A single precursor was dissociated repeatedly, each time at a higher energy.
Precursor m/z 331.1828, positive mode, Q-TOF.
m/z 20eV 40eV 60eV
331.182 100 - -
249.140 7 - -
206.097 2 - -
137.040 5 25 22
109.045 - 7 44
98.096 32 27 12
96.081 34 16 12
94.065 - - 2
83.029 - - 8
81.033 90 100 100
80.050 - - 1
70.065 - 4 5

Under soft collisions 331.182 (C19H24FN2O2+) leads; under hard collisions 81.033 (C5H5O+) leads.
Q: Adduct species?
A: [M+H]+
Q: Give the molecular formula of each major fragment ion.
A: 137.040 C8H6FO+, 109.045 C7H6F+, 98.096 C6H12N+, 96.081 C6H10N+, 81.033 C5H5O+
Q: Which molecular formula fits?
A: C19H23FN2O2
Q: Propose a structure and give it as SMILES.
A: Cc1cc(C(=O)N(Cc2ccco2)C2CCN(C)CC2)ccc1F
